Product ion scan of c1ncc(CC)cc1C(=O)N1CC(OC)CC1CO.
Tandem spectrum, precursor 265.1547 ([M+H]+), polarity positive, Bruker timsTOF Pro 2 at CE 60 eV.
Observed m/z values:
big peaks [>30%]: 93.0580 [C6H7N+]	106.0658 [C7H8N+]	107.0736 [C7H9N+]
mid-size peaks [5-30%]: 77.0390 [C6H5+]	79.0548 [C6H7+]	80.0499 [C5H6N+]	92.0500 [C6H6N+]	136.0764 [C8H10NO+]
